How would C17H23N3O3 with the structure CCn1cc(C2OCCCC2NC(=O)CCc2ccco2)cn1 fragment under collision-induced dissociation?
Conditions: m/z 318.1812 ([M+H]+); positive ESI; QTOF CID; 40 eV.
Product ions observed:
[179.1185,1.000]
[109.0766,0.748]
[151.0872,0.387]
[81.0336,0.236]
[123.0925,0.204]
[83.0493,0.133]
[100.0761,0.113]
[81.0452,0.089]
[97.0768,0.089]
[135.0923,0.067]
[196.1453,0.063]
[178.1350,0.058]
[123.0558,0.051]
[149.1079,0.041]
